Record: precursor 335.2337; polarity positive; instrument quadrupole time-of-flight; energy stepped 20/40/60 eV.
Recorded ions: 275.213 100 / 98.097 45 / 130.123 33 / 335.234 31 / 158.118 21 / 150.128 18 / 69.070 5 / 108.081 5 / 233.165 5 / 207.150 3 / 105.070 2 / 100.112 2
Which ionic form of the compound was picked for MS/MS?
[M+H]+
Monoisotopic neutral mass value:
334.2256
What's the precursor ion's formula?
C19H31N2O3+
Fragment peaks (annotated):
275.213 C17H27N2O+, 233.165 C14H21N2O+, 158.118 C8H16NO2+, 150.128 C10H16N+, 130.123 C7H16NO+, 108.081 C7H10N+, 98.097 C6H12N+, 69.070 C5H9+
The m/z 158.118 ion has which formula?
C8H16NO2+
The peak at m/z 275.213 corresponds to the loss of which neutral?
C2H4O2
Elemental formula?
C19H30N2O3
Total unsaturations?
6
Detected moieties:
ester; amide; methoxy; secondary amine; benzene ring
Inferred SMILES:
COC(=O)C(NCC(=O)Nc1c(C)cccc1C(C)C)C(C)(C)C
